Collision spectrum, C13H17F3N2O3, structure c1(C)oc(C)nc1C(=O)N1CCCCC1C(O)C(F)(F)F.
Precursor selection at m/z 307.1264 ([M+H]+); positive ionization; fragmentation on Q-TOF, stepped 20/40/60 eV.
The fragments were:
+ below 5%: 96.0450, 142.0509
++ 5-30%: 82.0292 [C4H4NO+], 166.0853 [C9H12NO2+], 289.1163 [C13H16F3N2O2+]
+++ above 30% of base peak: 124.0402, 307.1273 [C13H18F3N2O3+]
